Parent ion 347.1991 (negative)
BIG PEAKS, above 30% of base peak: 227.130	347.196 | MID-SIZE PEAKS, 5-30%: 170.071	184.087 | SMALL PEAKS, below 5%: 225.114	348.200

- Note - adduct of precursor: [M-H]-
- Determine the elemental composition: C20H24N6
- SMILES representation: c1ccc(-c2n[nH]c(C3CCN(Cc4cnn5c4CCC5)CC3)n2)cc1
- Instrument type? Bruker timsTOF Pro 2
- Which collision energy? 40 eV
- Collision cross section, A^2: 216.6
